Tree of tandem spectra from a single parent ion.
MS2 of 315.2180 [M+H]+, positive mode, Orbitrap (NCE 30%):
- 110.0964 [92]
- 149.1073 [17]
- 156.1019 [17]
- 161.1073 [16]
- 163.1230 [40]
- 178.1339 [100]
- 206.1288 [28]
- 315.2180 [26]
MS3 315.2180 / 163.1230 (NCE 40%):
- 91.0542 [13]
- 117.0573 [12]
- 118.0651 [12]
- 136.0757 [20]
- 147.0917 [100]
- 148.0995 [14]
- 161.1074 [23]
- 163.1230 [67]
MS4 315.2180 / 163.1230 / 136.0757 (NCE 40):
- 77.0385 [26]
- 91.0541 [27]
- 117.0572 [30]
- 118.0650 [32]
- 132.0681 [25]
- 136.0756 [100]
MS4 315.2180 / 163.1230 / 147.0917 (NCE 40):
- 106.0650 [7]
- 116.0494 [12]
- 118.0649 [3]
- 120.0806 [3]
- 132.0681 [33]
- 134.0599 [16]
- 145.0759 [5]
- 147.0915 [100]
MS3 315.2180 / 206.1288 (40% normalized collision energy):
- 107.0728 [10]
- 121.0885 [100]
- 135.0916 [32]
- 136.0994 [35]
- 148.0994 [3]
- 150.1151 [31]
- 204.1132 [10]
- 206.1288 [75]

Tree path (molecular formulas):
C18H27N4O+, minus C8H12N2O gives C10H15N2+, minus CH4 gives C9H11N2+
C18H27N4O+, minus C7H11N gives C11H16N3O+
FORMULA	C18H26N4O
SMILES	CN(C)c1nccc2c1CN(C(=O)C13CCCC1NCC3)CC2
